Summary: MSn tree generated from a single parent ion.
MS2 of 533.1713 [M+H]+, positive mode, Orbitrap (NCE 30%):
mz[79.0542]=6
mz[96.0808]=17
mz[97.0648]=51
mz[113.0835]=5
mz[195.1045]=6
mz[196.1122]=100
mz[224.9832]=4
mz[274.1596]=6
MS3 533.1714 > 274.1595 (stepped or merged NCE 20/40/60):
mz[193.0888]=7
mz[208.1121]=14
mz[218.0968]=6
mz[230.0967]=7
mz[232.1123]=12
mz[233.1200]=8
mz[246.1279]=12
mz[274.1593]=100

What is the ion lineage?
C27H28F3N2O4S+ -(C7H8F3NO4S)-> C20H20N+
1. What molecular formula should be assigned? C27H27F3N2O4S
2. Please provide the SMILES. O=S(=O)(NC1CCCC(N2c3ccccc3CCc3ccccc32)C1O)c1ccc(OC(F)(F)F)cc1
3. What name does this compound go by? SMAP-2
